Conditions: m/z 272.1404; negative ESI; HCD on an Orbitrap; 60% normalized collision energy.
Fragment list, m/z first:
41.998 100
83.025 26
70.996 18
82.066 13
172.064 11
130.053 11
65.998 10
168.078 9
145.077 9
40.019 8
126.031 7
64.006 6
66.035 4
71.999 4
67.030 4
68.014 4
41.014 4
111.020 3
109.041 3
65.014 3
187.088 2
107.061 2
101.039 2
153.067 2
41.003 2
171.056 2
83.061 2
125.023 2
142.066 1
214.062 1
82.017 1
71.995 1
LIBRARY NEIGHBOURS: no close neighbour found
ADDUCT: [M-H]-
FORMULA: C15H19N3O2
DIAGNOSTIC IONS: 41.998 = cyanate
GROUPS: benzene ring; pyrimidine
NAME: Mavacamten
SMILES: CC(Nc1cc(=O)n(C(C)C)c(=O)[nH]1)c1ccccc1
